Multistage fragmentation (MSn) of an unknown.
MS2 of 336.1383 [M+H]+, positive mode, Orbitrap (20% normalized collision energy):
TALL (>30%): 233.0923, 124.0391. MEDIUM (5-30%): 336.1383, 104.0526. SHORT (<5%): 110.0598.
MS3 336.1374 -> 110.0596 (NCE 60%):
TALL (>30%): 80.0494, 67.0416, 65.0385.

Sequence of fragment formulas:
C16H22N3O3S+ -(C10H14N2O2S)-> C6H8NO+
FORMULA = C16H21N3O3S
SMILES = o1ccc(C(CNC(=O)c2c(C)noc2C)N2CCSCC2)c1
